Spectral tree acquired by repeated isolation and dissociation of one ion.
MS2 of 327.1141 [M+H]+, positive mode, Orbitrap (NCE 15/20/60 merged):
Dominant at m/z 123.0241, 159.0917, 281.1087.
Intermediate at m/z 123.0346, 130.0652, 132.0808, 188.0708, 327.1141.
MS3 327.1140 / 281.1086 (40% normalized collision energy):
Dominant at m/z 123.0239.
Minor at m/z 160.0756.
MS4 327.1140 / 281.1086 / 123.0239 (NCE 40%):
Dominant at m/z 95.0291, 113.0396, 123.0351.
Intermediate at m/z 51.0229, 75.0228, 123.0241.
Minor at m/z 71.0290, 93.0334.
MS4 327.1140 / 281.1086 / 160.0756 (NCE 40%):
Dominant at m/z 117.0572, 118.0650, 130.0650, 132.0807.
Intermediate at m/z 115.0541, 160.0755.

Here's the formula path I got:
C18H16FN2O3+, minus CH2O2 gives C17H14FN2O+, minus C10H10N2 gives C7H4FO+
C18H16FN2O3+, minus CH2O2 gives C17H14FN2O+, minus C7H4FN gives C10H10NO+
Formula	C18H15FN2O3
Smiles	O=C(NC(Cc1c[nH]c2ccccc12)C(=O)O)c1ccc(F)cc1
